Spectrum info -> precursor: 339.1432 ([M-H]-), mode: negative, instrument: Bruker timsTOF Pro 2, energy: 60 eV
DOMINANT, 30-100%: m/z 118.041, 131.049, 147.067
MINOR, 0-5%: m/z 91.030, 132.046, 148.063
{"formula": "C16H19F3N4O", "smiles": "O=C(CC1CCC(C(F)(F)F)CC1)NCc1nc2cccnc2[nH]1"}
